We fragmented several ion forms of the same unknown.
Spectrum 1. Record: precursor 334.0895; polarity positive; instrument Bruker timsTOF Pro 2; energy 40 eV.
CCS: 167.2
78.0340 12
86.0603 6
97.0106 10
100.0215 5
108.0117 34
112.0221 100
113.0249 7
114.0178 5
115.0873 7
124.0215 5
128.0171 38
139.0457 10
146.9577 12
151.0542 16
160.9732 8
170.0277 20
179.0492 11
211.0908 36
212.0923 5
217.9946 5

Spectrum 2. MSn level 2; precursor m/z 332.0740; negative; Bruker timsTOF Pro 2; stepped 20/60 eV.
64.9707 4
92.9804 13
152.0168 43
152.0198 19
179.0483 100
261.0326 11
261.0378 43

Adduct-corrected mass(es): 333.0822 from 334.0895 as [M+H]+, 333.0813 from 332.0740 as [M-H]-.
formula	C12H19N3O4S2
fragments	from the [M-H]- precursor, 261.0378 C9H13N2O3S2-; 179.0483 C5H11N2O3S-; 152.0168 C7H6NOS-; 92.9804 C5HS-; 64.9707 HO2S-
smiles	S(=O)(=O)(c1ccc(CNC(C)=O)s1)N(C)CC(=O)N(C)C
name	N,N-dimethyl-2-[N-methyl-5-(acetamidomethyl)thiophene-2-sulfonamido]acetamide
